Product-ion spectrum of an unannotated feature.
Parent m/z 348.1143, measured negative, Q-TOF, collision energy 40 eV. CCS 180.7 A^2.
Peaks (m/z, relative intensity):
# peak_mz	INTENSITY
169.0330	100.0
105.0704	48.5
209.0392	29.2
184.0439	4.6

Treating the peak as [M-H]- leaves a neutral of 348.1143 + 1.0073 = 349.1216 Da.
Searched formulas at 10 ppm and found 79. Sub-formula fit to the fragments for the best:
C15H17ClFN7 -0.6 ppm, 100%
C13H13F2N9O +1.3 ppm, 100%
C10H14F3N9O2 -1.9 ppm, 100%
C15H19N5O3S +2.1 ppm, 100%
C20H16FN3O2 -3.1 ppm, 100%
Coverage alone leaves C15H19N5O3S and C15H17ClFN7 tied. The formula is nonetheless C15H19N5O3S (+2.1 ppm, RDBE 9).
Consistent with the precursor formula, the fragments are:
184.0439 C8H10NO2S-, loss of C7H8N4O
169.0330 C8H9O2S-, loss of C7H9N5O
105.0704 C8H9-, loss of C7H9N5O3S
Substructures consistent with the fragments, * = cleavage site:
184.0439 *NS(=O)(=O)c1ccc(C)cc1C
169.0330 *S(=O)(=O)c1ccc(C)cc1C
105.0704 *c1ccc(C)cc1C
Final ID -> c1cc(C)cc(C)c1S(=O)(=O)Nc1[nH]nnc1C(=O)N1CCCC1 | C15H19N5O3S
